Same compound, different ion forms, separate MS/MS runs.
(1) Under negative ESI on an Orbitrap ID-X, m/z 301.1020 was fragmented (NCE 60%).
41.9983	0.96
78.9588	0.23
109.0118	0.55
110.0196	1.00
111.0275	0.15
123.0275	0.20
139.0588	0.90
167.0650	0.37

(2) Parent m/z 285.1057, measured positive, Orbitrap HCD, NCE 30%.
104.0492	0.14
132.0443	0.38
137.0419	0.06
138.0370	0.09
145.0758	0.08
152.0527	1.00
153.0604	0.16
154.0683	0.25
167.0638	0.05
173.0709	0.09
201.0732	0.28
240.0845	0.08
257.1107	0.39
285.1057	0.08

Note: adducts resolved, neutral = 302.1093 from 301.1020 as [M-H]-, 302.1090 from 285.1057 as [M+H-H2O]+.
Formula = C16H18N2O2S
Fragments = from the [M+H-H2O]+ precursor, 257.1107 C15H17N2S+, 154.0683 C8H12NS+, 153.0604 C8H11NS+, 152.0527 C8H10NS+, 132.0443 C8H6NO+
Smiles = c1(CC)ccc(C(C)=NNC(=O)C(O)c2ccccc2)s1
